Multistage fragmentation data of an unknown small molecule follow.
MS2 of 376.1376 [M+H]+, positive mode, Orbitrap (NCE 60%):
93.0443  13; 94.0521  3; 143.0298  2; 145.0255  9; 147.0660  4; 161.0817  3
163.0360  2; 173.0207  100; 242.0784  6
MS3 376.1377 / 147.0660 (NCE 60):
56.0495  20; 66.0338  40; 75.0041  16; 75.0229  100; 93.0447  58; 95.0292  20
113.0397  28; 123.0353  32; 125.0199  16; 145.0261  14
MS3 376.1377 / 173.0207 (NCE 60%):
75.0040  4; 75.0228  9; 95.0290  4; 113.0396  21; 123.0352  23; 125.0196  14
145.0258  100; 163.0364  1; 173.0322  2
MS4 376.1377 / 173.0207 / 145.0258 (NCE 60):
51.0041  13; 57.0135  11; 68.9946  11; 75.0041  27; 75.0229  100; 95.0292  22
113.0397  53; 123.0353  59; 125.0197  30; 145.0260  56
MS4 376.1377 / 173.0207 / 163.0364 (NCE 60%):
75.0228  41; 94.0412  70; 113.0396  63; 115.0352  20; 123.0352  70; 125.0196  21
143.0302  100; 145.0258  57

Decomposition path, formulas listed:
C18H17F3N5O+, minus C11H10F3NO gives C7H7N4+
C18H17F3N5O+, minus C10H13N5 gives C8H4F3O+, minus CO gives C7H4F3+
- What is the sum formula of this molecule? C18H16F3N5O
- Identity: 1-{[1,2,4]TRIAZOLO[4,3-A]PYRIDIN-3-YL}-4-[4-(TRIFLUOROMETHYL)BENZOYL]PIPERAZINE
- What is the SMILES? O=C(c1ccc(C(F)(F)F)cc1)N1CCN(c2nnc3ccccn23)CC1
